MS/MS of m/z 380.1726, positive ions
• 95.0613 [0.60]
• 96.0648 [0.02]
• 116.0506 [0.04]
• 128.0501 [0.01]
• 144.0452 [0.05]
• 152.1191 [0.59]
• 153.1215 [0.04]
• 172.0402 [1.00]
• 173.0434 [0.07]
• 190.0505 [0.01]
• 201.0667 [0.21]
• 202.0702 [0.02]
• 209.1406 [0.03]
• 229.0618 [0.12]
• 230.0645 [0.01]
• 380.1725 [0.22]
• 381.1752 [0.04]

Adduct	[M+H]+
Candidate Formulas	C20H21N5O3 (+2.3 ppm), C16H29NO7S (-3.0 ppm), C17H25ClF3N3O (+4.0 ppm), C12H22FN7O6 (+9.9 ppm); 77 CHNOPSFCl formulas within 10 ppm
Formula	C20H21N5O3
Precursor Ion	C20H22N5O3+
Fragments	229.0618 C12H9N2O3+; 201.0667 C11H9N2O2+; 172.0402 C10H6NO2+; 152.1191 C8H14N3+; 144.0452 C9H6NO+; 116.0506 C8H6N+; 95.0613 C5H7N2+
Smiles	Cn1ccnc1CN(C(=O)CNC(=O)c1cnc2ccccc2c1O)C1CC1
Instrument	Bruker timsTOF Pro 2
Collision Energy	20/40/60 eV combined
Ccs	191.4
